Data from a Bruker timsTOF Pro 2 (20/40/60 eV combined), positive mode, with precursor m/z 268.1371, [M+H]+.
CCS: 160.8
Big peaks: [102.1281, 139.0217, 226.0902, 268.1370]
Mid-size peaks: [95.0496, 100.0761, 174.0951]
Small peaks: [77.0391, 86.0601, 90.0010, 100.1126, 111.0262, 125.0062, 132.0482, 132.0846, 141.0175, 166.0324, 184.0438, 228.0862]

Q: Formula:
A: C14H21NO2S
Q: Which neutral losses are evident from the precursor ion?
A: C3H6 (propene) to 226.0902
Q: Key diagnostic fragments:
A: 77.0391 = phenyl
Q: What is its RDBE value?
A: 5
Q: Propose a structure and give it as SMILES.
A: CC(C)N(C(=O)CSc1ccc(O)cc1)C(C)C
